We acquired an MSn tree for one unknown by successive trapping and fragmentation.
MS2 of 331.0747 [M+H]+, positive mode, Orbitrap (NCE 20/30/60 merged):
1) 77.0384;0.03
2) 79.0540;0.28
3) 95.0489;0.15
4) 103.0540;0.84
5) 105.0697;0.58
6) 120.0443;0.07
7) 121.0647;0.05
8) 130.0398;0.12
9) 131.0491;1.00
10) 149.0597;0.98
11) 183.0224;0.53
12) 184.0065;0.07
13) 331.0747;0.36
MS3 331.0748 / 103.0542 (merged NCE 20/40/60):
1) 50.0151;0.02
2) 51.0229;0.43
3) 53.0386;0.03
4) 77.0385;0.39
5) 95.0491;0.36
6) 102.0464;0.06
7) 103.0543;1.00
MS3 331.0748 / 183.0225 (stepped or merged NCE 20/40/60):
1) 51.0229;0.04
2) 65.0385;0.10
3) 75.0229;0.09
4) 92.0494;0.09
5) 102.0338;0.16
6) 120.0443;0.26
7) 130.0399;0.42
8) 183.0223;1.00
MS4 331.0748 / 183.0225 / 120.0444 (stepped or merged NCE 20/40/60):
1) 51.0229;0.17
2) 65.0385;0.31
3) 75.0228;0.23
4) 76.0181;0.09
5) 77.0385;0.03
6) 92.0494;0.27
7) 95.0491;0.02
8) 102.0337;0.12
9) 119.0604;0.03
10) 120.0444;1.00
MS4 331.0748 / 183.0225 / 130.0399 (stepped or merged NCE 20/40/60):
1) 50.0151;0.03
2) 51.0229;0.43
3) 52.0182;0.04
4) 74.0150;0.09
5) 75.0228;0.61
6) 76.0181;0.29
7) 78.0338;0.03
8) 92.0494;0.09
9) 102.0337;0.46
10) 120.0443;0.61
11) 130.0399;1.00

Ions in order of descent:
C16H15N2O4S+, minus C8H8N2O4S gives C8H7+
C16H15N2O4S+, minus C9H8O2 gives C7H7N2O2S+
Formula: C16H14N2O4S
Smiles: N#Cc1ccccc1S(=O)(=O)NCCc1cccc(C(=O)O)c1
